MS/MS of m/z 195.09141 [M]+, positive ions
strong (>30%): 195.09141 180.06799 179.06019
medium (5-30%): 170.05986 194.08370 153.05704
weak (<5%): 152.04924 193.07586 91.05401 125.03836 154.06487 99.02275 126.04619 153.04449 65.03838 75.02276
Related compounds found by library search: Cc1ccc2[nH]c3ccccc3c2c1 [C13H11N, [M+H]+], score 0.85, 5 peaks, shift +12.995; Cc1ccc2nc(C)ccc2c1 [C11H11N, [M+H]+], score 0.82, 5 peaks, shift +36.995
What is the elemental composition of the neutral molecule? C13H11N2+
Precursor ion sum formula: C13H11N2+
Identify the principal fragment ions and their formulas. 194.08370 C13H10N2+; 180.06799 C12H8N2+; 179.06019 C12H7N2+
Molecule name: 5-methylphenazin-5-ium
Write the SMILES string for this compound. C[n+]1c2ccccc2nc2ccccc21
Which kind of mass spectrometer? Orbitrap ID-X, MSn scans merged into one pseudo-MS2
CE: NCE 20/40/60 merged
